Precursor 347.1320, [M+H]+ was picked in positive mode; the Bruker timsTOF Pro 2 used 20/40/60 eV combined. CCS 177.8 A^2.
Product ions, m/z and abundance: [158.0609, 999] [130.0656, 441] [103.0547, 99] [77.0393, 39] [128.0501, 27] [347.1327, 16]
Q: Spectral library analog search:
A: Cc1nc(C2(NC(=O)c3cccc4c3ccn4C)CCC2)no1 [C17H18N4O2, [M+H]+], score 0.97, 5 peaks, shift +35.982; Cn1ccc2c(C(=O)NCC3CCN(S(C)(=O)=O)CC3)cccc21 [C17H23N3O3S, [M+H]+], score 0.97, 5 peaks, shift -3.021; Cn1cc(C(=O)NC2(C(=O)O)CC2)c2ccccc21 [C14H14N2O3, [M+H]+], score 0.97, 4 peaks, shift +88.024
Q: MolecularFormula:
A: C17H16F2N4O2
Q: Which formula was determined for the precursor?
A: C17H17F2N4O2+
Q: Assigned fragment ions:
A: 130.0656 C9H8N+
Q: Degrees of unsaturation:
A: 11
Q: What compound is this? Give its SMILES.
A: C1(NC(=O)c2cccc3c2ccn3C)(c2noc(C(F)F)n2)CCC1
